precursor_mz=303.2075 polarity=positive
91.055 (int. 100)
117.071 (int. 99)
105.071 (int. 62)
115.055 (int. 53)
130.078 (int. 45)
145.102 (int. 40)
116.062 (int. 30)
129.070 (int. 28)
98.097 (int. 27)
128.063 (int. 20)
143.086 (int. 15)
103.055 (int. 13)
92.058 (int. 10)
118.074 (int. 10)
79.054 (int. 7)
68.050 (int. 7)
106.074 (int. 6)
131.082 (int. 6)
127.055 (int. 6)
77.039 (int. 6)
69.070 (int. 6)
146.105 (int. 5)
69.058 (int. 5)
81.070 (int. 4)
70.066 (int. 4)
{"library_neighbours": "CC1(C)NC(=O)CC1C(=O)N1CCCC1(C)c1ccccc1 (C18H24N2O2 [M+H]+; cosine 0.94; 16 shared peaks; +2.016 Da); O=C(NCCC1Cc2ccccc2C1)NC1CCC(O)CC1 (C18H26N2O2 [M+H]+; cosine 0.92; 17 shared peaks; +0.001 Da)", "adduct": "[M+H]+", "formula": "C18H26N2O2", "smiles": "CC(O)C1CCN(C(=O)NC2CCCCc3ccccc32)C1", "name": "3-(1-hydroxyethyl)-N-{6,7,8,9-tetrahydro-5H-benzo[7]annulen-5-yl}pyrrolidine-1-carboxamide", "instrument": "Bruker timsTOF Pro 2", "collision_energy": "60 eV", "ccs": "174.2"}
